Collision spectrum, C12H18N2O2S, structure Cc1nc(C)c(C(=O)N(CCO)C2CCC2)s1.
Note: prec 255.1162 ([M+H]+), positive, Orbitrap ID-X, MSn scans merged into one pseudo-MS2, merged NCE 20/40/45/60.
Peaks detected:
42.034: 71; 44.979: 225; 54.034: 39; 55.054: 142
58.995: 50; 70.065: 33; 70.995: 237; 73.011: 156
88.076: 26; 98.096: 46; 112.021: 136; 114.037: 638
116.107: 23; 140.016: 278; 156.048: 83; 227.085: 67
255.116: 999
